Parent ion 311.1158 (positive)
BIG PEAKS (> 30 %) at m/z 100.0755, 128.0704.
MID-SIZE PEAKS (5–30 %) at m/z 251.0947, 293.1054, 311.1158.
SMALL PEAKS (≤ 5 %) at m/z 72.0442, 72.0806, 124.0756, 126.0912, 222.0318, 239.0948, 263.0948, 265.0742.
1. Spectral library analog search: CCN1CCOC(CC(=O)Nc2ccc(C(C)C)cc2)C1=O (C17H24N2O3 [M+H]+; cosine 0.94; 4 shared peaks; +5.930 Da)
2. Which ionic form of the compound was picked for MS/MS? [M+H]+
3. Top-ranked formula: C15H19ClN2O3
4. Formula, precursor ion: C15H20ClN2O3+
5. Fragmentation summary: 251.0947 C13H16ClN2O+; 128.0704 C6H10NO2+; 100.0755 C5H10NO+
6. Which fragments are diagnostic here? 100.0755 = methylene-morpholinium
7. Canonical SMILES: CCN1CCOC(CC(=O)Nc2ccc(C)c(Cl)c2)C1=O
8. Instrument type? Orbitrap ID-X
9. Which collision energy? 30% (normalized)
